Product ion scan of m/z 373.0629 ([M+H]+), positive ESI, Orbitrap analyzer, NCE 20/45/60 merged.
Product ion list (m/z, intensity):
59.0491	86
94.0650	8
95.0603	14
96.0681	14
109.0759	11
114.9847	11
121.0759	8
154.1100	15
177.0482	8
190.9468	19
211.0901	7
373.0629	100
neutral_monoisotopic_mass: 372.0562
Which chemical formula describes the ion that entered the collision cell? C13H17N4O5S2+
Best-fit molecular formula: C13H16N4O5S2
Translate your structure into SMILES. COCCn1nnc2c1CCN(S(=O)(=O)c1cc(C(=O)O)cs1)C2
